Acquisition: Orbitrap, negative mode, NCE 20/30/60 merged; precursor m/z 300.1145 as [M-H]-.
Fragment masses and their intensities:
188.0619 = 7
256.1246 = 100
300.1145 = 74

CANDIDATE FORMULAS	C8H20FN5O4S (-0.8 ppm), C11H16F5N3O (+1.4 ppm), C9H24N3O4PS (-2.4 ppm), C16H16FN3O2 (-2.9 ppm), C9H21FN3O5P (+5.0 ppm); 18 CHNOPSFCl formulas within 5 ppm
FORMULA	C16H16FN3O2
PRECURSOR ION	C16H15FN3O2-
SMILES	O=C(O)C1CCCN(c2ccc(-c3ccc(F)cc3)nn2)C1
